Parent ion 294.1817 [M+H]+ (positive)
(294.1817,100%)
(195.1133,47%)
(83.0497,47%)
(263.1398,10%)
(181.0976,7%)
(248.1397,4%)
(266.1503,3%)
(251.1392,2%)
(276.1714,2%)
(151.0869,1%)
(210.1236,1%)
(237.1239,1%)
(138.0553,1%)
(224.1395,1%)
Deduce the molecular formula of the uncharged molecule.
C15H23N3O3
Top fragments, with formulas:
263.1398 C14H19N2O3+, 248.1397 C13H18N3O2+, 195.1133 C10H15N2O2+, 181.0976 C9H13N2O2+, 83.0497 C5H7O+
From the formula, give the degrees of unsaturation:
6
Which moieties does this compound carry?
amide; tertiary amine; piperazine
Proposed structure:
CCCc1nc(C(=O)N2CCN(C)C3(CCOC3)C2)co1
MS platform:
Bruker timsTOF Pro 2
CE:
20 eV
CCS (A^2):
171.9
